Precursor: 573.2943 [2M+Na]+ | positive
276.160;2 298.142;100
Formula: C16H21NO3
Precursor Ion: C32H42N2NaO6+
Fragments: 298.142 C16H21NNaO3+
Instrument: Bruker timsTOF Pro 2
Collision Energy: 20/40/60 eV combined
Ccs: 240.4
